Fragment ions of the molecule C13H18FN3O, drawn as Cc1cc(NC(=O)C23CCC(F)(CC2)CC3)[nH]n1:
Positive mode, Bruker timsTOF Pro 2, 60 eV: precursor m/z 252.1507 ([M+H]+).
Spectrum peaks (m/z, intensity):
127.092 = 6 "C8H12F+"; 107.086 = 24 "C8H11+"; 105.070 = 15 "C8H9+"; 99.059 = 4 "C6H8F+"; 91.054 = 63 "C7H7+"; 85.045 = 100 "C5H6F+"; 81.070 = 5 "C6H9+"; 79.054 = 72 "C6H7+"; 77.039 = 40 "C6H5+"; 73.045 = 4 "C4H6F+"; 67.054 = 5 "C5H7+"; 65.039 = 11 "C5H5+"
CCS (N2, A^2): 161.9
